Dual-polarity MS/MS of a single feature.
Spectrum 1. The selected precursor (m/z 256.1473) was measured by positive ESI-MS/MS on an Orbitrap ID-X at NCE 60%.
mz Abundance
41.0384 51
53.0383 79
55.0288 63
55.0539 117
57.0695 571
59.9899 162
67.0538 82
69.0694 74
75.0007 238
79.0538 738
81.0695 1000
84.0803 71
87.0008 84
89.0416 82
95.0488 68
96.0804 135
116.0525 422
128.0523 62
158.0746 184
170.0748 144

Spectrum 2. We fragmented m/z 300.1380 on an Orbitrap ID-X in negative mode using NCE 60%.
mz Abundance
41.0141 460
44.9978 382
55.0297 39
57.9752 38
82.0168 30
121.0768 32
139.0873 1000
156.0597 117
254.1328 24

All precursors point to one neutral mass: 255.1400 from 256.1473 as [M+H]+, 255.1398 from 300.1380 as [M+HCOO]-.
formula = C12H21N3OS
fragments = from the [M+HCOO]- precursor, 156.0597 C6H10N3S-
smiles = C(Nc1nc(C(C)(C)C)ns1)C1(O)CCCC1
